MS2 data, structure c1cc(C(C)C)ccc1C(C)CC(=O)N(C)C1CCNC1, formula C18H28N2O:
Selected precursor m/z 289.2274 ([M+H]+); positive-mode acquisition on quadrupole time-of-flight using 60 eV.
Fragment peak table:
strong (>30%): 70.065 [C4H8N+] 91.054 [C7H7+] 105.070 [C8H9+] 117.070 [C9H9+] 119.086 [C9H11+] 132.093 [C10H12+] 147.117 [C11H15+]
medium (5-30%): 68.050 [C4H6N+] 73.076 [C3H9N2+] 77.038 [C6H5+] 79.054 [C6H7+] 84.081 [C5H10N+] 101.107 [C5H13N2+] 103.054 [C8H7+] 115.055 [C9H7+] 128.062 [C10H8+] 129.070 [C10H9+] 131.086 [C10H11+]
weak (<5%): 104.062 [C8H8+] 147.081 [C10H11O+]
